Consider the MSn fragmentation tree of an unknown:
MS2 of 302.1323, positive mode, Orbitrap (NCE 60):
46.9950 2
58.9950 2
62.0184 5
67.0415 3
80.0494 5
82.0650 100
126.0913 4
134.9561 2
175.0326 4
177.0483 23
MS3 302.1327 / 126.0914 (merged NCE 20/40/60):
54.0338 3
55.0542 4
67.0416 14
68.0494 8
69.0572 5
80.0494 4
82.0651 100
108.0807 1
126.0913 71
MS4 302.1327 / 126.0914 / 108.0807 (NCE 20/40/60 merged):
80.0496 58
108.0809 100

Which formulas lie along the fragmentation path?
C16H20N3OS+, minus C9H8N2S gives C7H12NO+, minus H2O gives C7H10N+
{"adduct": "[M+H]+", "formula": "C16H19N3OS", "smiles": "O=C(CCC1CCNC1)Nc1ccc(-c2nccs2)cc1"}
